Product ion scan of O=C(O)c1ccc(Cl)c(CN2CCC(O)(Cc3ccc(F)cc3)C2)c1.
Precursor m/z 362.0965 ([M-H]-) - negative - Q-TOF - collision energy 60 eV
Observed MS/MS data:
(109.0465, 100)
(109.0541, 21)
(125.0176, 11)
(94.0289, 9)
Collision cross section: 184.2
